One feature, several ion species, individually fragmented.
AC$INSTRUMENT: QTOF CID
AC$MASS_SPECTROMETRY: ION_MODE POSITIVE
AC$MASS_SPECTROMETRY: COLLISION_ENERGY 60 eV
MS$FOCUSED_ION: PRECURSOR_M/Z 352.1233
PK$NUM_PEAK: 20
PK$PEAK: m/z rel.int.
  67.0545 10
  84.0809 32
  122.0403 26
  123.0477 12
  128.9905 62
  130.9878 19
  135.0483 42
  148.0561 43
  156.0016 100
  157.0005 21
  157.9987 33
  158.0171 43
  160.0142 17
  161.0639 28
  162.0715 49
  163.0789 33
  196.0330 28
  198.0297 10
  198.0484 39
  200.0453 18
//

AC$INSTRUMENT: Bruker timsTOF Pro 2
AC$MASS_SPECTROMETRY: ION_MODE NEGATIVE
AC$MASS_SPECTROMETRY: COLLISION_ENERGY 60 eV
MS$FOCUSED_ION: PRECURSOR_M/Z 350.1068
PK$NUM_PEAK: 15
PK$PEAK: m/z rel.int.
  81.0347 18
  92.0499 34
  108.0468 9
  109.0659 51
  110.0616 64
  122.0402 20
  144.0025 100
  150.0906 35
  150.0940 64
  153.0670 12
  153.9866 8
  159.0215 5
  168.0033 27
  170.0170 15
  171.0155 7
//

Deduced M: 351.1160 from 352.1233 as [M+H]+, 351.1141 from 350.1068 as [M-H]-.
{"formula": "C17H19ClFN3O2", "fragments": "from the [M-H]- precursor, 150.0906 C9H12NO-; 144.0025 C6H4ClFN-; 110.0616 C6H8NO-; 109.0659 C7H9O-; 92.0499 C6H6N-", "smiles": "O=C1NC2(CCCC2)C(=O)N1C1CCN(c2ccc(Cl)c(F)c2)C1"}
